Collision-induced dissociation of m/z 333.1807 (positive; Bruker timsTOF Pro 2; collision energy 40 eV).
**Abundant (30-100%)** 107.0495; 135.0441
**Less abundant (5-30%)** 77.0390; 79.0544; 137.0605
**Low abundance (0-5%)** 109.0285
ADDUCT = [M+H]+
CANDIDATE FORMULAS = C18H24N2O4 (-0.6 ppm), C9H26FN6O4P (-0.9 ppm), C13H24F4N2O3 (+3.4 ppm), C17H27F2O2P (+5.3 ppm), C16H21FN6O (-8.0 ppm); 35 CHNOPSFCl formulas within 10 ppm
FORMULA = C18H24N2O4
FRAGMENTS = 137.0605 C8H9O2+; 135.0441 C8H7O2+; 107.0495 C7H7O+; 79.0544 C6H7+; 77.0390 C6H5+
GROUPS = amide, piperidine, furan
SMILES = NC(=O)C1CCC(C2CCN(C(=O)c3ccoc3C3CC3)CC2)O1
